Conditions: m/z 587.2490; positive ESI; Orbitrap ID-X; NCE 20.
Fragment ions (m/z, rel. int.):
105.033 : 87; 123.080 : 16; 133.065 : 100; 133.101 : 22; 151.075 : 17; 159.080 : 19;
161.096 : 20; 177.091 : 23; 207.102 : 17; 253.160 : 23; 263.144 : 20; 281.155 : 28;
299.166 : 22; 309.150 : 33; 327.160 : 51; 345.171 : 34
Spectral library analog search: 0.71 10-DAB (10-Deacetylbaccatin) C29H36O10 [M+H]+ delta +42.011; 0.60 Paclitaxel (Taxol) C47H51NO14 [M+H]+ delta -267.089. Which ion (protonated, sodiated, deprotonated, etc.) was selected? [M+H]+. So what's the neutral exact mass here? 586.2414. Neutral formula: C31H38O11. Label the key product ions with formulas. 345.171 C20H25O5+, 327.160 C20H23O4+, 309.150 C20H21O3+, 133.065 C9H9O+, 105.033 C7H5O+.
